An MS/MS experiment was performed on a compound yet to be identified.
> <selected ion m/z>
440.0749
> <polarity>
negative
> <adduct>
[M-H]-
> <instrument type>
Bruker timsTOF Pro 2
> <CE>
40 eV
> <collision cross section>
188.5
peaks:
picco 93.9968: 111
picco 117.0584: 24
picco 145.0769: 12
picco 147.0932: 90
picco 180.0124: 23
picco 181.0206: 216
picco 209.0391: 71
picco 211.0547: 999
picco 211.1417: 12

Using [M-H]-, the arithmetic 440.0749 + 1.0073 gives 441.0822 Da for M.
284 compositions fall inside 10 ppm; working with C21H19N3O4S2 (+1.1 ppm; RDBE 14).
MS2 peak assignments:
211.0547 C9H11N2O2S-, loss of C12H7NO2S
209.0391 C9H9N2O2S-, loss of C12H9NO2S
181.0206 C8H7NO2S-, loss of C13H11N2O2S
147.0932 C9H11N2-, loss of C12H7NO4S2
93.9968 CH4NO2S-, loss of C20H14N2O2S
Annotation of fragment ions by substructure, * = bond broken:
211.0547 *N1CCc2ccc(S(=O)(=O)NC)cc21
209.0391 *N1CCc2ccc(S(=O)(=O)NC)cc21
181.0206 *N1CCc2ccc(S(*)(=O)=O)cc21
93.9968 *S(=O)(=O)NC
Solution: N-{2-[6-(methylsulfamoyl)-2,3-dihydro-1H-indole-1-carbonyl]phenyl}thiophene-2-carboxamide (C21H19N3O4S2), SMILES CNS(=O)(=O)c1ccc2c(c1)N(C(=O)c1ccccc1NC(=O)c1cccs1)CC2.
